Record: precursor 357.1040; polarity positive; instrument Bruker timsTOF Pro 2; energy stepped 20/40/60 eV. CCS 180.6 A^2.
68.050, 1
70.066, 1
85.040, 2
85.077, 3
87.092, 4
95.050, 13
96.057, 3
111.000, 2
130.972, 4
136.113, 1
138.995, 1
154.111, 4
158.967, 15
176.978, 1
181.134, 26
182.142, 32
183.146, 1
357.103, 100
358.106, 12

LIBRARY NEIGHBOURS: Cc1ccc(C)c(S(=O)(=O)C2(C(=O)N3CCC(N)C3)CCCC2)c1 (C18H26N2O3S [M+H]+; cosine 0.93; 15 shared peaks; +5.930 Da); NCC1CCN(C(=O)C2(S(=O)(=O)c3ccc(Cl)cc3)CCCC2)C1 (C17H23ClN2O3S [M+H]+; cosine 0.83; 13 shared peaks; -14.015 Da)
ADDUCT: [M+H]+
FORMULA: C16H21ClN2O3S
GROUPS: amide; sulfone; primary amine; benzene ring; pyrrolidine; aryl chloride
SMILES: NC1CCN(C(=O)C2(S(=O)(=O)c3ccc(Cl)cc3)CCCC2)C1
NAME: (3R)-1-[1-(4-chlorobenzenesulfonyl)cyclopentanecarbonyl]pyrrolidin-3-amine
